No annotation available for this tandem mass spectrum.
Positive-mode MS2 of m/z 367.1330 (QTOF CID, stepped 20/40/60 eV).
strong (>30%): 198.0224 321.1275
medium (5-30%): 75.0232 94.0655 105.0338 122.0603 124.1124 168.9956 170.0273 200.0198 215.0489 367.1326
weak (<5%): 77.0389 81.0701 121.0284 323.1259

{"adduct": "[M+H]+", "neutral_losses": "CH2O2 (formic acid (or H2O + CO)) to 321.1275", "formula": "C17H22N2O5S", "smiles": "C1CCCC2C1CC(C(=O)O)N2C(=O)c1cccc(S(=O)(=O)NC)c1", "name": "1-[3-(methylsulfamoyl)benzoyl]-octahydro-1H-indole-2-carboxylic acid"}
